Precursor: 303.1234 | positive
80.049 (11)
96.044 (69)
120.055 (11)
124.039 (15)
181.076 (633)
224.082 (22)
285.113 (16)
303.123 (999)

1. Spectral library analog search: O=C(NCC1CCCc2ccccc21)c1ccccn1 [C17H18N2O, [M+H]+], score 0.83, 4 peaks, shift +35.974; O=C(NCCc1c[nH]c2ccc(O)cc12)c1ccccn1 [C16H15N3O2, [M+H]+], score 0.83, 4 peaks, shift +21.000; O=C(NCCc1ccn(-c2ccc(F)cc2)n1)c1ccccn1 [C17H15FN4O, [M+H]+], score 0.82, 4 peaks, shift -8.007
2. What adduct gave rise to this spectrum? [M+H]+
3. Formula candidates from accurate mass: C18H22S2 (-0.6 ppm), C10H15F5N4O (-1.6 ppm), C18H14N4O (-2.1 ppm), C9H22N2O7S (+4.5 ppm); 20 CHNOPSFCl formulas within 5 ppm
4. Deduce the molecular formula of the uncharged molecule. C18H14N4O
5. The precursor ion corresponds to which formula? C18H15N4O+
6. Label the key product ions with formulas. 181.076 C12H9N2+
7. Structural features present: amide; benzene ring; pyridine
8. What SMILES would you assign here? O=C(NN=C(c1ccccc1)c1ccccn1)c1ccccn1
9. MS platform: Orbitrap ID-X
10. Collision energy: NCE 20
